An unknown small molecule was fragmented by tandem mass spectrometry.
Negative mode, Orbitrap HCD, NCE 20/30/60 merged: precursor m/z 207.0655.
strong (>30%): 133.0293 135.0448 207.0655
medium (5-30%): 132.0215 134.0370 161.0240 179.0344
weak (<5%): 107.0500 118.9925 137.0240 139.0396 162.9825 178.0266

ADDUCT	[M-H]-
FORMULA	C11H12O4
SMILES	Oc1ccc(C=CC(=O)OCC)cc1O
NAME	Ethyl caffeate
REPORTED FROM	Solanum melongena, Vincetoxicum shaanxiense, Ligularia veitchiana and others
